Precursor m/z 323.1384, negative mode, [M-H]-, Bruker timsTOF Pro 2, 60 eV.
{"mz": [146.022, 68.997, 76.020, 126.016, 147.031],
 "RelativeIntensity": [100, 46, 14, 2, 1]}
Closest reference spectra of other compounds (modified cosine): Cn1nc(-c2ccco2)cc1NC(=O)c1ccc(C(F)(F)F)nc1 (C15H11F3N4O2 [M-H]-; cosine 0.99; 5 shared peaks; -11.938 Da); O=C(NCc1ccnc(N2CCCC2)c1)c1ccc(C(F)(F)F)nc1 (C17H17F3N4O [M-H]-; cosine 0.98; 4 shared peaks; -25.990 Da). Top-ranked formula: C17H19F3N2O. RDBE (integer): 8. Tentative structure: O=C(NC1CC2CC1C1CCCC21)c1ccc(C(F)(F)F)nc1.
